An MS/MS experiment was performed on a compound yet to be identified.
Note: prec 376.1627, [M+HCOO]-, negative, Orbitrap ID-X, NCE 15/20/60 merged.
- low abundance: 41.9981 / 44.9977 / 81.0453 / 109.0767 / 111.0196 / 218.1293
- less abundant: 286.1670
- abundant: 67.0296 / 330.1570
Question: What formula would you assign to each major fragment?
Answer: 330.1570 C16H20N5O3-; 286.1670 C15H20N5O-; 111.0196 C4H3N2O2-; 109.0767 C6H9N2-; 67.0296 C3H3N2-; 41.9981 CNO-
Question: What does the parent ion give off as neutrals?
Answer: CH2O2 (formic acid from the adduct) to 330.1570
Question: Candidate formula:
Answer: C16H21N5O3
Question: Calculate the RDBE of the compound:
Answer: 9
Question: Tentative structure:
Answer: CCCc1cc(C(=O)N2CCC(n3cc(C(=O)O)cn3)CC2)n[nH]1
